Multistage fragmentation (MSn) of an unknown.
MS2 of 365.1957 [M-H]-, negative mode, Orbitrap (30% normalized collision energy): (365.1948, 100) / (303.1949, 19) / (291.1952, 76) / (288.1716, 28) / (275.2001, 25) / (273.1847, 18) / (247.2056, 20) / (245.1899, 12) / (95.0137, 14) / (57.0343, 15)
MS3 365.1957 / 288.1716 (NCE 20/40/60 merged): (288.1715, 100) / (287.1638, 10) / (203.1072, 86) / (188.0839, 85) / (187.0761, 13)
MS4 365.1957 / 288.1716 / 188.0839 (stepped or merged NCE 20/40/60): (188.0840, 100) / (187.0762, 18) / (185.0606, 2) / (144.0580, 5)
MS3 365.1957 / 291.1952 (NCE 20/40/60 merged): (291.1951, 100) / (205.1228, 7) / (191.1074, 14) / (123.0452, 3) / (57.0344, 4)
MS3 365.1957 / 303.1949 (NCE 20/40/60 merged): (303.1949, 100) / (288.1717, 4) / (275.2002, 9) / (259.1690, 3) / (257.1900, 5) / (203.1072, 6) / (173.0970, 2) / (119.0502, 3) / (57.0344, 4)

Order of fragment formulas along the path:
C20H29O6-, minus C2H5O3 gives C18H24O3-, minus C6H12O gives C12H12O2-
C20H29O6-, minus C2H2O3 gives C18H27O3-
C20H29O6-, minus CH2O3 gives C19H27O3-
Q: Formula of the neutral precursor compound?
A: C20H30O6
Q: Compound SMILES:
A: O1CC12C(O)C(O)CC1C(C)(CCC3=CC(=O)OC3O)C(C)CCC12C
